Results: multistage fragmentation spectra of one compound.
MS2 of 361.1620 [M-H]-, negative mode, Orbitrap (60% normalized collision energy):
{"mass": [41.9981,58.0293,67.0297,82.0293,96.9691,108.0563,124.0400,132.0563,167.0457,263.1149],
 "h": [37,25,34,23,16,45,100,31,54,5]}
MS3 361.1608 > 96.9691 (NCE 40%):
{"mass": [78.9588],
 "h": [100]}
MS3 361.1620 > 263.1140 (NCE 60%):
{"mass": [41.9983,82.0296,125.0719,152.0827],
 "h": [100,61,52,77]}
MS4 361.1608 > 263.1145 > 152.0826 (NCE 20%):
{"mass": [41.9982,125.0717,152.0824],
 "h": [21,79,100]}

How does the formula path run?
C16H21N6O4- -(C4H6N2O)-> C12H15N4O3- -(C5H5NO2)-> C7H10N3O-
formula	C16H22N6O4
smiles	NC(=O)C1CCCN1C(=O)C(Cc1cnc[nH]1)NC(=O)C1CCC(=O)N1
name	protirelin
main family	Hominidae
